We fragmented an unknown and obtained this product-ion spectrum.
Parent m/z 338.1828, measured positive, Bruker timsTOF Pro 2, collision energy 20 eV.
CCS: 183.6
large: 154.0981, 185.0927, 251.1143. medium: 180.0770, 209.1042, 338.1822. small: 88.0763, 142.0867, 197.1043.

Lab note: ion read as [M+H]+, so M = 338.1828 - 1.0073 = 337.1755 Da.
27 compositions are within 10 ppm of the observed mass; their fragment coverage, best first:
C15H23N5O4 +1.5 ppm, 100%
C13H25F2N5OS +2.2 ppm, 100%
C13H20FN9O -5.8 ppm, 100%
Parsimony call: C15H23N5O4 (+1.5 ppm, RDBE 7) beats C13H20FN9O, which covers the fragments equally but needs more heteroatom kinds.
Which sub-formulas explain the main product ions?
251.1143 C11H15N4O3+, loss of morpholine (C4H9NO)
209.1042 C9H13N4O2+, loss of C6H11NO2
185.0927 C8H13N2O3+, loss of C7H11N3O
180.0770 C8H10N3O2+, loss of C7H14N2O2
154.0981 C7H12N3O+, loss of C8H12N2O3
Product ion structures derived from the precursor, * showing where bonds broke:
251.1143 *C(=O)CCNC(=O)N1CCC(c2nc(C)no2)C1
209.1042 *CNC(=O)N1CCC(c2nc(C)no2)C1
185.0927 *C(=O)NCCC(=O)N1CCOCC1
180.0770 *C(=O)N1CCC(c2nc(C)no2)C1
The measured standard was 3-(3-methyl-1,2,4-oxadiazol-5-yl)-N-[3-(morpholin-4-yl)-3-oxopropyl]pyrrolidine-1-carboxamide (C15H23N5O4), SMILES Cc1noc(C2CCN(C(=O)NCCC(=O)N3CCOCC3)C2)n1.
